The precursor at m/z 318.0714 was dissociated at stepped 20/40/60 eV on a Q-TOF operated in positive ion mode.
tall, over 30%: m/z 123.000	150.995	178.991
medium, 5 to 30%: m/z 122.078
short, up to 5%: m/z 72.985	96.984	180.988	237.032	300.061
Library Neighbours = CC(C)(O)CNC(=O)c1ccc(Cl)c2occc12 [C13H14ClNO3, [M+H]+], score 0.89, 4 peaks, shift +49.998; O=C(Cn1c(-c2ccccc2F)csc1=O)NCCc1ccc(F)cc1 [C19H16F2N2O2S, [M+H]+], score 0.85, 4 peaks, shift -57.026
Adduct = [M+H]+
Neutral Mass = 317.0630
Candidate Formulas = C15H12FN3O2S (+2.2 ppm), C14H14ClF2NO3 (+3.5 ppm), C12H11ClF3N5 (-4.4 ppm), C10H13ClFN7S (+4.9 ppm), C8H15ClF2N5O2P (+6.7 ppm); 66 CHNOPSFCl formulas within 10 ppm
Formula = C14H14ClF2NO3
Precursor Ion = C14H15ClF2NO3+
Neutral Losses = H2O (water) to 300.061
Smiles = CC(O)CN(CC(F)F)C(=O)c1ccc(Cl)c2occc12
Name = 7-chloro-N-(2,2-difluoroethyl)-N-(2-hydroxypropyl)-1-benzofuran-4-carboxamide
